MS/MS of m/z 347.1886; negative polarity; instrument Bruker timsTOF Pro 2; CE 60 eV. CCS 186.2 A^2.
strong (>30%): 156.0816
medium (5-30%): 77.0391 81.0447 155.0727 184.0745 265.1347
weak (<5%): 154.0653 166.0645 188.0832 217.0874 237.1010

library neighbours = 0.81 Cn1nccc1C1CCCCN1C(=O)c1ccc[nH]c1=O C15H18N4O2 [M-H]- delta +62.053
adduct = [M-H]-
candidate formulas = C21H24N4O (+2.5 ppm), C17H29FO6 (+3.0 ppm), C13H28F4N4S (-3.5 ppm), C19H34Cl2O (-8.0 ppm); 32 CHNOPSFCl formulas within 10 ppm
formula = C21H24N4O
smiles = c1ccccc1Cc1ccc(C(=O)N2CCCCC2c2ccnn2C)[nH]1
name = 1-(5-benzyl-1H-pyrrole-2-carbonyl)-2-(1-methyl-1H-pyrazol-5-yl)piperidine
